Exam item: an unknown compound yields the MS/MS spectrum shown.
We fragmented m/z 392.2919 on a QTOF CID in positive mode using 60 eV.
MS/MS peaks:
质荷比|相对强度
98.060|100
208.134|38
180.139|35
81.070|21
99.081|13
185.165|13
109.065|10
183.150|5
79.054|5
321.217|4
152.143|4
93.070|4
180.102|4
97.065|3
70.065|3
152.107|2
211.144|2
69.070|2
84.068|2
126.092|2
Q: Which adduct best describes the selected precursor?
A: [M+H]+
Q: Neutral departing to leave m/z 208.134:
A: C10H20N2O
Q: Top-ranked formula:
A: C22H37N3O3
Q: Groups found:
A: amide; tertiary amine; piperazine; pyrrolidine
Q: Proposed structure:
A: O=C(C1CCCCC1C(=O)N1CCN(CC2CCOCC2)CC1)N1CCCC1
